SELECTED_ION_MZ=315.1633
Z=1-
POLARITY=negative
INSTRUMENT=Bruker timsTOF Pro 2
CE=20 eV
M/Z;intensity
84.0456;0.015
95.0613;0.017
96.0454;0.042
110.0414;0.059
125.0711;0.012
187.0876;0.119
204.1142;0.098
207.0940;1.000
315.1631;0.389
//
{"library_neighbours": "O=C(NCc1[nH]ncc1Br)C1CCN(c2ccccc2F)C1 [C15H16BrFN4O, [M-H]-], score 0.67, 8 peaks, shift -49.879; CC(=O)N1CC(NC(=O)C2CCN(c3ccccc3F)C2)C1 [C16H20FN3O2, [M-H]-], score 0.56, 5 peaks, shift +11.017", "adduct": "[M-H]-", "candidate_formulas": "C17H21FN4O (+2.0 ppm), C15H26FN2O2P (-3.2 ppm), C20H20N4 (+5.6 ppm); 25 CHNOPSFCl formulas within 10 ppm", "formula": "C17H21FN4O", "smiles": "CCc1cc(CNC(=O)C2CCN(c3ccccc3F)C2)[nH]n1"}
